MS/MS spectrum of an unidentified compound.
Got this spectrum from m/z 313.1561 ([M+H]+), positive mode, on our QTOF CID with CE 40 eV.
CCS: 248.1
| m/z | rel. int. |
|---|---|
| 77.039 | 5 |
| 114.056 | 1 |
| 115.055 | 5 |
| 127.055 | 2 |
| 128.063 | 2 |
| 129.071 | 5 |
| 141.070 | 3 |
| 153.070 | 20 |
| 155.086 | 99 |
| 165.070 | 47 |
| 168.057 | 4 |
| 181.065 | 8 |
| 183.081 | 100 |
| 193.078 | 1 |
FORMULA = C18H20N2O3
SMILES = CCC(=O)NCC(=O)NCc1ccccc1Oc1ccccc1
NAME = N-({[(2-phenoxyphenyl)methyl]carbamoyl}methyl)propanamide
